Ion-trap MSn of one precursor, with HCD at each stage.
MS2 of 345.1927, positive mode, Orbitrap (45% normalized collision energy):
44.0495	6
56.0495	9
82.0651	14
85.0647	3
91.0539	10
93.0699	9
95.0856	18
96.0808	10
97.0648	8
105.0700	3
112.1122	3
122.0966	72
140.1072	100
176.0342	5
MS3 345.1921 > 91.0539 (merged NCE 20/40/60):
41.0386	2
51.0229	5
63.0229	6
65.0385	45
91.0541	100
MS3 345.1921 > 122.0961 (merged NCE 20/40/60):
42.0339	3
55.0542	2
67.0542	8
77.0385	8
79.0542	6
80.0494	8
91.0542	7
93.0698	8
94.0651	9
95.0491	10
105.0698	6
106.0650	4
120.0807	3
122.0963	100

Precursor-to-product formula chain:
C18H25N4O3+ -(C11H18N4O3)-> C7H7+
C18H25N4O3+ -(C10H13N3O3)-> C8H12N+
Q: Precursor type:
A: [M+H]+
Q: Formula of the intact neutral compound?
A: C18H24N4O3
Q: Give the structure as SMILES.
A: CC1(c2cccc(NC(=O)CCC3CCNCC3)c2)NC(=O)NC1=O
